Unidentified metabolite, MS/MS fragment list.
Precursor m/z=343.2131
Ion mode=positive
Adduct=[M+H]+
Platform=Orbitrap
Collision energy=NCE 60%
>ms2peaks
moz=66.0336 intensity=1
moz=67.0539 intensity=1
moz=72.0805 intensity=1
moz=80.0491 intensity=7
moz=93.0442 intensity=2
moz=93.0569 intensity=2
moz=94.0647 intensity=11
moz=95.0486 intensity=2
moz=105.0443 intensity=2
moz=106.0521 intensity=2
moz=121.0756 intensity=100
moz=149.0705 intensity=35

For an [M+H]+ ion, the uncharged species has mass 343.2131 - 1.0073 = 342.2058 Da.
Within 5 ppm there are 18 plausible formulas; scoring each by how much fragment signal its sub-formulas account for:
C19H26N4O2 +0.7 ppm, 100%
C12H26N10S -1.3 ppm, 78%
C16H27FN4O3 -2.6 ppm, 100%
C14H27ClN8 +3.2 ppm, 78%
C17H31N2O3P -4.1 ppm, 100%
Candidate C19H26N4O2 preferred (+0.7 ppm, RDBE 9); candidates such as C16H27FN4O3 achieve the same coverage only with more heteroatom kinds.
Proposed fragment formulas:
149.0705 C8H9N2O+, loss of C11H18N2O
121.0756 C7H9N2+, loss of C12H18N2O2
94.0647 C6H8N+, loss of C13H19N3O2
80.0491 C5H6N+, loss of C14H21N3O2
Rough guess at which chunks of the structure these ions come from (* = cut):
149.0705 *C(=O)c1cnn(C)c1C1CC1
121.0756 *c1cnn(C)c1C1CC1
94.0647 *CC(*)N1CCCC1
80.0491 *C(*)N1CCCC1
These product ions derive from Cc1ccc(C(CNC(=O)c2cnn(C)c2C2CC2)N2CCCC2)o1, molecular formula C19H26N4O2.
